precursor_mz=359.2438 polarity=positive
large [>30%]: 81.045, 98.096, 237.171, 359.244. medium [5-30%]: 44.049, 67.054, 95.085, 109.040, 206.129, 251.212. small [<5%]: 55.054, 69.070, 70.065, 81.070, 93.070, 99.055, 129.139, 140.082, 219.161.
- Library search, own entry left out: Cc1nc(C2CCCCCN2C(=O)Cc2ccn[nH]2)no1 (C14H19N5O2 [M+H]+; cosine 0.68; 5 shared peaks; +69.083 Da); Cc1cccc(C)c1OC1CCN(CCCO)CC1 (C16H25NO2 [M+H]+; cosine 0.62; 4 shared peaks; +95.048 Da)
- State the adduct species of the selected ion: [M+H]+
- Formulas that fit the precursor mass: C17H34ClF3N2 (+0.7 ppm), C20H30N4O2 (-1.0 ppm), C12H32ClFN8O (-1.8 ppm), C15H30F4N4O (+2.6 ppm), C13H27FN10O (+3.3 ppm); 13 CHNOPSFCl formulas within 5 ppm
- What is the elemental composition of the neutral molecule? C20H30N4O2
- Deduced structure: CN(C(=O)C1CC2(CCC2)C1)C1CCCN(C(=O)Cc2ccn[nH]2)CC1
- Instrument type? Orbitrap ID-X, MSn scans merged into one pseudo-MS2
- CE: stepped or merged NCE 20/30/40/60
